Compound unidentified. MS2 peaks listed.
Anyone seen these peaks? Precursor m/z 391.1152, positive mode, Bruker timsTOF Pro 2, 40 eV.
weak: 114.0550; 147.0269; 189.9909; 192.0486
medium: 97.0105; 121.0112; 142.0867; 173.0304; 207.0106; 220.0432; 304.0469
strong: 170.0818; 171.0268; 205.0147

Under [M+H]+, neutral M equals 391.1152 - 1.0073 = 390.1079 Da.
Elemental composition C19H22N2O3S2 (+1.9 ppm, RDBE 10), picked from 170 formulas within 10 ppm.
Explained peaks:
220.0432 C11H10NO2S+, loss of C8H13NOS
205.0147 C11H9S2+, loss of C8H14N2O3
170.0818 C8H12NO3+, loss of C11H11NS2
142.0867 C7H12NO2+, loss of C12H11NOS2
121.0112 C7H5S+, loss of C12H18N2O3S
Candidate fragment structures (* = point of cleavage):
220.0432 *C(=O)CCC(=O)N1CCc2sccc2C1*
205.0147 *CCc1sccc1C(*)c1cccs1
170.0818 *C(=O)CCC(=O)N1CCOCC1
142.0867 *CCC(=O)N1CCOCC1
This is 1-(morpholin-4-yl)-4-[4-(thiophen-2-yl)-4H,5H,6H,7H-thieno[3,2-c]pyridin-5-yl]butane-1,4-dione (C19H22N2O3S2): C(=O)(CCC(=O)N1CCOCC1)N1CCc2sccc2C1c1cccs1
